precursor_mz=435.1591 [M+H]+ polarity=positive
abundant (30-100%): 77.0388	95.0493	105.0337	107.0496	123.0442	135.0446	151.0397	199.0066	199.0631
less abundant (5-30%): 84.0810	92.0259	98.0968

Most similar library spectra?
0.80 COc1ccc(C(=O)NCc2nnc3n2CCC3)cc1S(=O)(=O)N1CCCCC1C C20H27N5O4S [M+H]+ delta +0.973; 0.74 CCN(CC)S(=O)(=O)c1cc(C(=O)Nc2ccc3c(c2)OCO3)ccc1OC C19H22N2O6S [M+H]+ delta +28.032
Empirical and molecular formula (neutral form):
C21H26N2O6S
Can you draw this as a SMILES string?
COc1cc(O)cc(NC(=O)c2ccc(OC)c(S(=O)(=O)N3CCCCC3C)c2)c1
Instrument:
Bruker timsTOF Pro 2
Collision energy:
60 eV
Collision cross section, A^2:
212.9
